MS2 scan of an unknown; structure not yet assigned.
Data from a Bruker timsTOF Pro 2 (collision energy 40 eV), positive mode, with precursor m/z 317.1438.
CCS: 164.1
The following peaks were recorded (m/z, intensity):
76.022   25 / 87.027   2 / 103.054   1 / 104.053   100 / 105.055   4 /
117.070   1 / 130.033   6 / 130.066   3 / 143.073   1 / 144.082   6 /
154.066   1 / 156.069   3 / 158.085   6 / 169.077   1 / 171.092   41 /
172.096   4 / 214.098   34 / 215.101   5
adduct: [M+H]+
formula: C16H20N4OS
smiles: O=C(NCCc1ccc(-n2cccn2)cc1)N1CCSCC1
